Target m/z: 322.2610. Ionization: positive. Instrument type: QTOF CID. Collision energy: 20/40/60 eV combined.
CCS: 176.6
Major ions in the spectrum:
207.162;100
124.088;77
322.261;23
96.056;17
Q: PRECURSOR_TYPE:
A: [M+H]+
Q: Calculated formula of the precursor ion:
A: C17H32N5O+
Q: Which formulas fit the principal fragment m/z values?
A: 207.162 C11H19N4+, 124.088 C6H10N3+, 96.056 C4H6N3+
Q: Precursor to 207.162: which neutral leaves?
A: C6H13NO
Q: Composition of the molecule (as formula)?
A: C17H31N5O
Q: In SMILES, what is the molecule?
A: C(C1CCCN1Cc1nn(CC)nc1C)N1CC(C)OC(C)C1
Q: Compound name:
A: 4-({1-[(2-ethyl-5-methyl-2H-1,2,3-triazol-4-yl)methyl]pyrrolidin-2-yl}methyl)-2,6-dimethylmorpholine
